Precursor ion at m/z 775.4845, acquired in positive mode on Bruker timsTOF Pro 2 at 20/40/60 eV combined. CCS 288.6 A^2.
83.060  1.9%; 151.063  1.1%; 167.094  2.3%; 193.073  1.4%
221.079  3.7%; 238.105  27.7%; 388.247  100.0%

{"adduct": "[2M+H]+", "formula": "C19H29N7O2", "precursor_ion": "C38H59N14O4+", "fragments": "388.247 C19H30N7O2+; 238.105 C8H12N7O2+; 221.079 C8H9N6O2+", "smiles": "Cc1nc(Cn2nnc(NC(=O)NC3CCC4(CCCCC4)CC3)c2C)no1"}
